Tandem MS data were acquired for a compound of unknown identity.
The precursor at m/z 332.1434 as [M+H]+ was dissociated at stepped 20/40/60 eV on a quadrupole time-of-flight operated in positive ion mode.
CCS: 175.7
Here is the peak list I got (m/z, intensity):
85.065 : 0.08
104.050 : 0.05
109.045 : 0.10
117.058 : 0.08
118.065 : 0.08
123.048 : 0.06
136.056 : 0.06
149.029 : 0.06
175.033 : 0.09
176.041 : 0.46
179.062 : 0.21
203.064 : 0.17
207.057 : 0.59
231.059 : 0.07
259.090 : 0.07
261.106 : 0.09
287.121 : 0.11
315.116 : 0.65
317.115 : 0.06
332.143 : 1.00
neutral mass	331.1354
precursor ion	C17H22N3O2S+
neutral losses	H3N (ammonia) to 315.116, CH3NO (formamide (or NH3 + CO)) to 287.121
formula	C17H21N3O2S
groups	amide; thioether; benzene ring; imidazole
smiles	CC(Sc1ncc(-c2ccccc2)n1CC1CCCO1)C(N)=O
